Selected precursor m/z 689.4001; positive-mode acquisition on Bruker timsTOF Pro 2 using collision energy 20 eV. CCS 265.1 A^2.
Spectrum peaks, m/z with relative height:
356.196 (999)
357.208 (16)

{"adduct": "[2M+Na]+", "neutral_mass": "333.2052", "formula": "C18H27N3O3"}
